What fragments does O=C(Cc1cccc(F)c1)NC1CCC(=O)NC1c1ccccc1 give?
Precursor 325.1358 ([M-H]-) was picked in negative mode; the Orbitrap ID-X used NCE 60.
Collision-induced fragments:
S above 30% of base peak at m/z 109.046 [C7H6F-],183.012.
M 5-30% at m/z 41.998 [CNO-],89.040 [C7H5-],142.088.
W below 5% at m/z 184.020.
